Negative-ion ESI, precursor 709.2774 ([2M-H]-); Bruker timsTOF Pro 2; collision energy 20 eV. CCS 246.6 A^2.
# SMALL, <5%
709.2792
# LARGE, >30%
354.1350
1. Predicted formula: C20H21NO5
